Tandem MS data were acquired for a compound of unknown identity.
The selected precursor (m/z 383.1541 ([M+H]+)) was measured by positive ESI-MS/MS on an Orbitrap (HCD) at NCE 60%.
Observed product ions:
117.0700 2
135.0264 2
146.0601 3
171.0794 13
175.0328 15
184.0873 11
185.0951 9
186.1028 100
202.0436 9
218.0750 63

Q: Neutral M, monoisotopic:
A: 382.1463
Q: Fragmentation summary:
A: 218.0750 C11H12N3S+, 202.0436 C10H8N3S+, 186.1028 C11H12N3+, 184.0873 C11H10N3+
Q: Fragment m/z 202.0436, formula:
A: C10H8N3S+
Q: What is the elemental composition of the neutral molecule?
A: C20H22N4O2S
Q: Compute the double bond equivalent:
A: 12
Q: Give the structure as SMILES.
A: c1ccc(OCc2nnc(SCC(N)=O)n2-c2ccccc2CC)c(C)c1
Q: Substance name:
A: A2ti-1
